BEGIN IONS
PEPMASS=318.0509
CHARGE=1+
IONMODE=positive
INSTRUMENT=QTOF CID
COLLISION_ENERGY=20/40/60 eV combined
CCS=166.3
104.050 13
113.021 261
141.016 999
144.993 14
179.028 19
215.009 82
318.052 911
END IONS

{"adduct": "[M+H]+", "candidate_formulas": "C15H9F2N3OS (+0.6 ppm), C10H21ClNO2PS2 (-1.1 ppm), C10H18ClFNO3PS (+5.9 ppm), C7H8ClF4N7O (+6.7 ppm); 74 CHNOPSFCl formulas within 10 ppm", "formula": "C15H9F2N3OS", "precursor_ion": "C15H10F2N3OS+", "fragments": "113.021 C6H3F2+", "smiles": "O=C(Nc1nc(-c2ccccc2)ns1)c1ccc(F)cc1F"}
